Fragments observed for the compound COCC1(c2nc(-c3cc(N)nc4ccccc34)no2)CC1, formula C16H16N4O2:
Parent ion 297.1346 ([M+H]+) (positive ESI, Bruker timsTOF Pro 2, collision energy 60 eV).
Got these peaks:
Strong [30-100%]	186.067 170.072 [C10H8N3+] 153.045 141.046 [C9H5N2+] 114.035
Medium [5-30%]	169.040 152.038 144.069 [C9H8N2+] 143.061 [C9H7N2+] 139.042 117.058 116.050
Weak [0-5%]	157.064 131.061 126.034 [C9H4N+] 104.051
